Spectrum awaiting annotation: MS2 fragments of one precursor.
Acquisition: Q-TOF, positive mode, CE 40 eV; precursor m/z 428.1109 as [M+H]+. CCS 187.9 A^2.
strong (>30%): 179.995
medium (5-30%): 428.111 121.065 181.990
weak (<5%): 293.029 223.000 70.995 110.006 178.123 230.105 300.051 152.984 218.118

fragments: 223.000 C9H7N2OS2+; 179.995 C8H6NS2+; 121.065 C8H9O+
formula: C21H21N3O3S2
rdbe: 13
groups: imide; methoxy; urea; benzene ring; thiophene; thiazole
smiles: COc1ccc(CCC2(C)NC(=O)N(Cc3csc(-c4ccsc4)n3)C2=O)cc1
